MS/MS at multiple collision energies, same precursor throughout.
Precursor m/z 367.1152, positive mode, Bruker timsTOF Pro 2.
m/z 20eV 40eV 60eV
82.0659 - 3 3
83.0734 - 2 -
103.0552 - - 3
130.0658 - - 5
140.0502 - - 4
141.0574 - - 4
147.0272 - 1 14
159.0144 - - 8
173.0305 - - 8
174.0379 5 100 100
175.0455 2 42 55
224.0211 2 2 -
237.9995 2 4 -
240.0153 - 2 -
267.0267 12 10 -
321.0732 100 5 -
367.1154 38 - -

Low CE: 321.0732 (C15H17N2O2S2+) most intense. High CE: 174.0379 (C10H8NS+) most intense.
What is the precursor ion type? [M+H]+
Give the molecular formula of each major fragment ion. 321.0732 C15H17N2O2S2+, 267.0267 C11H11N2O2S2+, 175.0455 C10H9NS+, 174.0379 C10H8NS+
Formula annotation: C17H22N2O3S2
Structure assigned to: 3-ethoxy-1-[3-(4-methyl-1,3-thiazol-2-yl)benzenesulfonyl]piperidine
Top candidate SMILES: n1c(C)csc1-c1cccc(S(=O)(=O)N2CCCC(OCC)C2)c1
